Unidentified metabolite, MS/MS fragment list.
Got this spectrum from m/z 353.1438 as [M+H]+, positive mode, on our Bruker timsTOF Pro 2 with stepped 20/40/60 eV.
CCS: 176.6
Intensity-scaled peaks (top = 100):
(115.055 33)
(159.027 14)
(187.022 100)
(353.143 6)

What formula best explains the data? C19H20N4OS. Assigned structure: O=C(c1sccc1-c1ccccc1)N1CCC(Cn2ccnn2)CC1.
